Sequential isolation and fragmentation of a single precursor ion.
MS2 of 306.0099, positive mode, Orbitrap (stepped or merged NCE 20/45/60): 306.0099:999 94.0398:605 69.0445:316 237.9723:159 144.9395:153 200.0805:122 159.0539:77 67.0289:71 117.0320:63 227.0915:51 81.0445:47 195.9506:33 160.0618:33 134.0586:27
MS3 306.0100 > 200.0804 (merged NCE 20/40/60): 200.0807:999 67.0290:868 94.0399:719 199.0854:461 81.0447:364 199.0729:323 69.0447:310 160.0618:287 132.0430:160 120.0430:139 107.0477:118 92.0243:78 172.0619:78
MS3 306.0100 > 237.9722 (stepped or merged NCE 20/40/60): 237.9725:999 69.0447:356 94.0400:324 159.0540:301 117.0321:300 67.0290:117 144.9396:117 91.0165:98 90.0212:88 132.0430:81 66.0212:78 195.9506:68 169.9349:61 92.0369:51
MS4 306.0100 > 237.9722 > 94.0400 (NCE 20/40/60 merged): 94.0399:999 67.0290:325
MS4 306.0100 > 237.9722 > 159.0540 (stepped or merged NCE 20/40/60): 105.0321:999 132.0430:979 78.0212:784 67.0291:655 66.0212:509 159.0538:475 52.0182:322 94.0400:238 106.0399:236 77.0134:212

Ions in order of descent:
C10H9BrN7+ -(C3H4N2)-> C7H5BrN5+ -(Br)-> C7H5N5+
1. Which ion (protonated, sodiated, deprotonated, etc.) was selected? [M+H]+
2. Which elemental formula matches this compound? C10H8BrN7
3. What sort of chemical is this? Pyrimidines and pyrimidine derivatives
4. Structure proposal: Nc1nc(-n2cccn2)nc(-n2cccn2)c1Br
5. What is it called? Taminadenant
